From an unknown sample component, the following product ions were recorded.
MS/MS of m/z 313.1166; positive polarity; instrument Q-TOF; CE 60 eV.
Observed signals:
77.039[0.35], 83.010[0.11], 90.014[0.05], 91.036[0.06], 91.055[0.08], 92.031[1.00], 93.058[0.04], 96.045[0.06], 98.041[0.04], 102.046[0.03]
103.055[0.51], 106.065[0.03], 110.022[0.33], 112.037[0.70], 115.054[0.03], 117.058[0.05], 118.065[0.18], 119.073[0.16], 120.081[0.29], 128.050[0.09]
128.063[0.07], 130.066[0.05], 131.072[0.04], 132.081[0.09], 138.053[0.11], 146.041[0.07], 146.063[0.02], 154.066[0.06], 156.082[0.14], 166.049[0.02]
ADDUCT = [M+H-CH3OH]+
FORMULA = C16H19F3N2O3
SMILES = COC(C)c1cccc(NC(=O)C2CC(=O)N(CC(F)(F)F)C2)c1
NAME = N-[3-(1-methoxyethyl)phenyl]-5-oxo-1-(2,2,2-trifluoroethyl)pyrrolidine-3-carboxamide
